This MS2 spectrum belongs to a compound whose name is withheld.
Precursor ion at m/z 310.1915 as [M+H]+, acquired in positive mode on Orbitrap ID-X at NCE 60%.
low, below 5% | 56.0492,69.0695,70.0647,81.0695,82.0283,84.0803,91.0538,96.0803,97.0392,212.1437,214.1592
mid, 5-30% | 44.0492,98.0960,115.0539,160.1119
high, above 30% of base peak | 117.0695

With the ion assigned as [M+H]+, the free molecule has mass 310.1915 - 1.0073 = 309.1842.
Against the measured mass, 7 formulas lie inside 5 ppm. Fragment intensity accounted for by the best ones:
C19H23N3O +0.4 ppm, 100%
C11H25ClFN7 -0.6 ppm, 25%
C9H21F2N9O +1.7 ppm, 36%
C16H24FN3O2 -3.3 ppm, 99%
C17H28NO2P -5.0 ppm, 98%
Final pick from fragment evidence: C19H23N3O, at +0.4 ppm, RDBE 10.
Reading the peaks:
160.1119 C11H14N+, loss of C8H10N2O
117.0695 C9H9+, loss of C10H15N3O
115.0539 C9H7+, loss of C10H17N3O
98.0960 C6H12N+, loss of C13H12N2O
44.0492 C2H6N+, loss of C17H18N2O
Output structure c1cnc(OCC2CCCN(C3Cc4ccccc4C3)C2)nc1, formula C19H23N3O.
